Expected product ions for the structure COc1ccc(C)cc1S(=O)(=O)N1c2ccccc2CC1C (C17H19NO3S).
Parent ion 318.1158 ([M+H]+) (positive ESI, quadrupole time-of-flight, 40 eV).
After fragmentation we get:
mass | Relative
---: | ---:
91.054 | 3
105.070 | 5
117.058 | 2
118.065 | 100
132.081 | 10
133.089 | 20
148.076 | 5
